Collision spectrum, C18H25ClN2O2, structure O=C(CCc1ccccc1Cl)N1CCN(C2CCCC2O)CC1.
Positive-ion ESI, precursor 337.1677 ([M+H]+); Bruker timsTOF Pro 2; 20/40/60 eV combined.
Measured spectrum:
strong (>30%): 139.032 171.150 337.168
medium (5-30%): 87.092 103.055 125.016 153.140
Ion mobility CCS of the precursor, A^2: 175.9
